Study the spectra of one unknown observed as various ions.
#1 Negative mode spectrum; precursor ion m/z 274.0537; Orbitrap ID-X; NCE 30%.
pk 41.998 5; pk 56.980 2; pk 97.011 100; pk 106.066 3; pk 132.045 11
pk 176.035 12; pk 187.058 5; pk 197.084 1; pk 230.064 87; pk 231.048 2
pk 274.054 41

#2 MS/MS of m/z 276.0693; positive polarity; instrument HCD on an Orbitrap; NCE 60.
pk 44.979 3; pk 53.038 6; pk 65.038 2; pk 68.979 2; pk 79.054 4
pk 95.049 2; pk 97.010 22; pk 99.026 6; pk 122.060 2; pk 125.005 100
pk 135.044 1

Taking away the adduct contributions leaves 275.0610 from 274.0537 as [M-H]-, 275.0620 from 276.0693 as [M+H]+.
So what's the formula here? C14H13NO3S. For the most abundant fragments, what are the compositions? from the [M+H]+ precursor, 125.005 C6H5OS+, 99.026 C5H7S+, 97.010 C5H5S+, 79.054 C6H7+. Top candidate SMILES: Cc1cc(NC(=O)c2cscc2C)ccc1C(=O)O.
